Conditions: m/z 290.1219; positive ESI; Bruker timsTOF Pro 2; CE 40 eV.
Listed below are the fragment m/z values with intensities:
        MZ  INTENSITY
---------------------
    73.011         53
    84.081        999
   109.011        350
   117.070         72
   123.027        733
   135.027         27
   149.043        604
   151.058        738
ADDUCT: [M+H-NH3]+
FORMULA: C16H22N2O2S
SMILES: CC(CSc1ccccc1)C(=O)N1CCCCC1C(N)=O
